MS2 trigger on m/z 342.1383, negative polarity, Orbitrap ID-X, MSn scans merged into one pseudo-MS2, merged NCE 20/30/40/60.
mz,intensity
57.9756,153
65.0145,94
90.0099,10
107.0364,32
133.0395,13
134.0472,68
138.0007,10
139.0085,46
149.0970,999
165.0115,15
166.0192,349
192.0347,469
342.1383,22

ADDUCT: [M-H]-
FORMULA: C17H21N5OS
SMILES: Cc1ccc(C(C)C)c(OCCSc2nc3ncnc(N)c3[nH]2)c1
NAME: 8-({2-[5-methyl-2-(propan-2-yl)phenoxy]ethyl}sulfanyl)-9H-purin-6-amine
